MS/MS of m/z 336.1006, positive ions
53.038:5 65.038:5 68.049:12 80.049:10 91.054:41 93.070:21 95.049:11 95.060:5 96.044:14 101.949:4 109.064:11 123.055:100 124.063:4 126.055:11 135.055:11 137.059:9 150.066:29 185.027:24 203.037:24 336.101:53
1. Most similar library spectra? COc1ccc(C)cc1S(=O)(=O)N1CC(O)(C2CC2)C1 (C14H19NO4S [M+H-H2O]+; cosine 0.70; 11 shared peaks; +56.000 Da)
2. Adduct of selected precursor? [M+H]+
3. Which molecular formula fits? C15H17N3O4S
4. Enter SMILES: COc1ccc(C)cc1S(=O)(=O)N1CCc2nc[nH]c(=O)c2C1
5. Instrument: Orbitrap ID-X
6. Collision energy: merged NCE 20/30/60
